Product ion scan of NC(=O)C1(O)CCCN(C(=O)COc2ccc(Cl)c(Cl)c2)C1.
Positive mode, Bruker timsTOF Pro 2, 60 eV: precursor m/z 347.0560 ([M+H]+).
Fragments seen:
144.9610 , 999 / 108.9841 , 320 / 110.9998 , 304 / 112.0762 , 301 / 172.9671 , 267 / 82.0652 , 225 / 124.0765 , 217 / 100.0758 , 136 / 110.0602 , 118 / 99.0683 , 110 / 174.9721 , 110 / 146.9766 , 98 / 98.0604 , 98 / 96.0814 , 74 / 80.0495 , 57 / 84.0805 , 54 / 81.0574 , 45 / 74.0154 , 40 / 70.0650 , 35 / 139.0861 , 31
